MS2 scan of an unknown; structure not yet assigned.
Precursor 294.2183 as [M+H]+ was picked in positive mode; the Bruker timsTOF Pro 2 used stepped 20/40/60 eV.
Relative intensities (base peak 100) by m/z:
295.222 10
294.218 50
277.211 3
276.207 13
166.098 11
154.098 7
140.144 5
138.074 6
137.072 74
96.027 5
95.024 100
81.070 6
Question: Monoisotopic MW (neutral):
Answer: 293.2103
Question: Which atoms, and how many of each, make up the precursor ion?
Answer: C16H28N3O2+
Question: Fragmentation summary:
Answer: 276.207 C16H26N3O+, 166.098 C8H12N3O+, 154.098 C7H12N3O+, 140.144 C9H18N+, 137.072 C7H9N2O+, 95.024 C4H3N2O+, 81.070 C6H9+
Question: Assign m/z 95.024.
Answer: C4H3N2O+
Question: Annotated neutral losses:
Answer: H2O (water) to 276.207
Question: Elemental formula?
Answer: C16H27N3O2
Question: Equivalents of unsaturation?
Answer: 5
Question: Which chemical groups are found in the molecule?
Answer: amide, alcohol, pyrazole
Question: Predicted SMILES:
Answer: CC(C)n1ccc(C(=O)NCC(CO)C2CCCCC2)n1
